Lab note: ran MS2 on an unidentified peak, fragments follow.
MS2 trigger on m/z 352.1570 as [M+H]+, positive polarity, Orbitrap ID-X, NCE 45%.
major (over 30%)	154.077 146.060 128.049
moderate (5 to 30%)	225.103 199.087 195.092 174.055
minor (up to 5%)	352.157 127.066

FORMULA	C19H18FN5O
NAME	1-[4-(5-fluoro-6-methylpyrimidin-4-yl)piperazine-1-carbonyl]isoquinoline
SMILES	Cc1ncnc(N2CCN(C(=O)c3nccc4ccccc34)CC2)c1F
